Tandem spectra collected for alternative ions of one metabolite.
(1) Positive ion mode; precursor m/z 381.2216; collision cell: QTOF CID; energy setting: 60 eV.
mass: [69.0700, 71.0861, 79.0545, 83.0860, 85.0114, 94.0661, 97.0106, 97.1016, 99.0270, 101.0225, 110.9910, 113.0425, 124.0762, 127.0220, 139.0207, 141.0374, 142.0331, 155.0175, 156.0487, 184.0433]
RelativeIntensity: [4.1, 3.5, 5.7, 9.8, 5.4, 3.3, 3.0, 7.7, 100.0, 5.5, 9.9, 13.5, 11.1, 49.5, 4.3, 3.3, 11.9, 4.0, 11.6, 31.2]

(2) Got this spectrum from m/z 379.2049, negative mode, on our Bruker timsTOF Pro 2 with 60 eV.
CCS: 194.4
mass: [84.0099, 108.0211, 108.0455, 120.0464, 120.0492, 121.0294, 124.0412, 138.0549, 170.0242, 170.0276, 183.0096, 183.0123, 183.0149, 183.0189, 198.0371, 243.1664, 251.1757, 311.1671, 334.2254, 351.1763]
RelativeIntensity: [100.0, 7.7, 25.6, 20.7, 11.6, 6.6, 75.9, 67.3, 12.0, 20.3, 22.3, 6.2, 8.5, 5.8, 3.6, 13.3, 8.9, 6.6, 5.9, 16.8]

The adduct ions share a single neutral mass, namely 380.2143 from 381.2216 as [M+H]+; 380.2122 from 379.2049 as [M-H]-.
{"formula": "C20H32N2O3S", "fragments": "from the [M+H]+ precursor, 184.0433 C8H10NO2S+, 142.0331 C6H8NOS+, 127.0220 C6H7OS+, 113.0425 C6H9S+, 99.0270 C5H7S+", "smiles": "CCC(C)(C)C1CCC(NC(=O)CN2C(=O)CC3(CCSC3)C2=O)CC1", "name": "2-{6,8-dioxo-2-thia-7-azaspiro[4.4]nonan-7-yl}-N-[4-(2-methylbutan-2-yl)cyclohexyl]acetamide"}
